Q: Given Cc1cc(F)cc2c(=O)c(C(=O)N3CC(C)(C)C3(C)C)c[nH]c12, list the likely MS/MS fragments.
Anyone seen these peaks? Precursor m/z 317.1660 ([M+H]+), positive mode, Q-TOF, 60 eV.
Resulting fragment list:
204.046 <100> "C11H7FNO2+", 176.051 <50> "C10H7FNO+", 160.056 <23> "C10H7FN+", 148.056 <86> "C9H7FN+", 136.056 <3> "C8H7FN+", 128.050 <7> "C9H6N+", 121.045 <8>, 101.039 <15>
CCS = 175.6
